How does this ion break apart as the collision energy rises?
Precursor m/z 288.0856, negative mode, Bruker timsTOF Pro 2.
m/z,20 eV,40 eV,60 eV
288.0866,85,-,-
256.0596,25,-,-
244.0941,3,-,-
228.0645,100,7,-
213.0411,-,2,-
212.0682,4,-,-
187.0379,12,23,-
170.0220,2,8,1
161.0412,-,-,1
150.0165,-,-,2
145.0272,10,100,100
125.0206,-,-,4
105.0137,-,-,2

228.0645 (C11H9F3NO-) dominates at low energy and 145.0272 (C7H4F3-) at high energy.
- What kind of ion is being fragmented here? [M-H]-
- Which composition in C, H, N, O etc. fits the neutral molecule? C13H14F3NO3
- Annotation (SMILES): COC(=O)C(C)(C)NC(=O)c1ccc(C(F)(F)F)cc1
